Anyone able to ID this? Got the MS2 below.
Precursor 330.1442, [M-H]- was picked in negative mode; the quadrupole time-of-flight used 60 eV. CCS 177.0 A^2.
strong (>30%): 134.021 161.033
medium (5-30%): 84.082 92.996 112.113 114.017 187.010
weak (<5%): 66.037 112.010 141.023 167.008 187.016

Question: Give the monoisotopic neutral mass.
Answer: 331.1508
Question: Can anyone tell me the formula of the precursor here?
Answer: C15H19F3N3O2-
Question: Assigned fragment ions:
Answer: 161.033 C6H4F3N2-; 112.113 C7H14N-; 84.082 C5H10N-
Question: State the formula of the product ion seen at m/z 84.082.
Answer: C5H10N-
Question: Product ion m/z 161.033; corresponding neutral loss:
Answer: C9H15NO2
Question: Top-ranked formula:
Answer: C15H20F3N3O2
Question: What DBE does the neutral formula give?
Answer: 6
Question: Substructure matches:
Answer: urea, pyridine, trifluoromethyl
Question: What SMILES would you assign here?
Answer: CC(C)C1CN(C(=O)Nc2cc(C(F)(F)F)ccn2)CCCO1
